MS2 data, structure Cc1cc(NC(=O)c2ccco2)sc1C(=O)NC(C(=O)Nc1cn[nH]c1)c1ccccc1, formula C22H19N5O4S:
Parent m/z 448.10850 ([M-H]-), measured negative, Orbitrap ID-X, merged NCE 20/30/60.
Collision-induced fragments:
strong (>30%): 206.02749 [C10H8NO2S-] 241.07235 [C12H9N4O2-]
medium (5-30%): 67.01848 [C4H3O-] 138.00165 [C6H4NOS-] 108.01995 [C4H2N3O-]
weak (<5%): 111.01455 [C5H5NS-] 110.00675 [C5H4NS-] 448.10778 [C22H18N5O4S-]
